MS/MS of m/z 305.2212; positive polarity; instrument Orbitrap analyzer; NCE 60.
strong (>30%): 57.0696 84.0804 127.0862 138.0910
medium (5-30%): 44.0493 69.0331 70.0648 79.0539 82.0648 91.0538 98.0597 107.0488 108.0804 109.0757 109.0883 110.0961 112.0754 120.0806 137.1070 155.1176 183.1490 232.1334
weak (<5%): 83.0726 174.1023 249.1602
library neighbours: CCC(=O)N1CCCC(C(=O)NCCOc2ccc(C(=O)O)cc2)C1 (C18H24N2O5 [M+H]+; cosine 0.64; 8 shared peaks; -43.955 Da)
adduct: [M+H]+
neutral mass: 304.2151
candidate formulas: C13H29ClN6 (-1.0 ppm), C18H28N2O2 (-3.8 ppm), C16H27F3N2 (+4.2 ppm); 4 CHNOPSFCl formulas within 5 ppm
formula: C18H28N2O2
fragments: 138.0910 C8H12NO+; 127.0862 C6H11N2O+; 112.0754 C6H10NO+; 84.0804 C5H10N+; 57.0696 C4H9+
diagnostic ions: 57.0696 = butyl cation
groups: amide, tertiary amine, benzene ring, pyrrolidine
name: N-tert-butyl-1-(3-phenoxypropyl)pyrrolidine-3-carboxamide
smiles: CC(C)(C)NC(=O)C1CCN(CCCOc2ccccc2)C1
